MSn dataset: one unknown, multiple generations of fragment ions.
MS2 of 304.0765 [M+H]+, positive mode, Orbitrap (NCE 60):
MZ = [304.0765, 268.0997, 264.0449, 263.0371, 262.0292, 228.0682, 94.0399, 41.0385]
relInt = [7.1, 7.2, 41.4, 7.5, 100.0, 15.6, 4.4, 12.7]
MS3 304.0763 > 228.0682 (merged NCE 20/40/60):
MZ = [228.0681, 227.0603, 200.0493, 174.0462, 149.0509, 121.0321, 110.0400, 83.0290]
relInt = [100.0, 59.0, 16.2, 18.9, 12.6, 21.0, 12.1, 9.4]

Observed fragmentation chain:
C14H12ClFN5+ -(C3H5Cl)-> C11H7FN5+
Q: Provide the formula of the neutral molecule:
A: C14H11ClFN5
Q: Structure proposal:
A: Fc1ccc(Nc2ncnc3c2ncn3C2CC2)cc1Cl
Q: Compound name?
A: N-(3-chloro-4-fluorophenyl)-9-cyclopropyl-9H-purin-6-amine
